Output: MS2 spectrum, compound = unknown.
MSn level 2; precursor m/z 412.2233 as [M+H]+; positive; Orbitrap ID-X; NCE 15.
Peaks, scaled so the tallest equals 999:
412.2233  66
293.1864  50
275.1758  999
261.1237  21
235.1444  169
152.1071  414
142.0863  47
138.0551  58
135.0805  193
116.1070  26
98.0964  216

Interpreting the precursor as [M+H]+ gives M = 412.2233 - 1.0073, i.e. 411.2160 Da.
Note: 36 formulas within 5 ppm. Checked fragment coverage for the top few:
C23H29N3O4 +0.5 ppm, 100%
C16H29N9O2S -1.1 ppm, 100%
C20H30FN3O5 -2.3 ppm, 100%
C18H30ClN7O2 +2.6 ppm, 100%
C17H30N7O3P +3.0 ppm, 100%
Candidate C23H29N3O4 preferred (+0.5 ppm, RDBE 11); candidates such as C16H29N9O2S achieve the same coverage only with more heteroatom kinds.
What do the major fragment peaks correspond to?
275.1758 C16H23N2O2+, loss of C7H7NO2
235.1444 C13H19N2O2+, loss of C10H11NO2
152.1071 C9H14NO+, loss of C14H16N2O3
135.0805 C9H11O+, loss of C14H19N3O3
98.0964 C6H12N+, loss of C17H18N2O4
So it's c1cc(OC)ccc1CCNC(=O)NC1CCCC(OC(=O)Nc2ccccc2)C1, which fits C23H29N3O4.
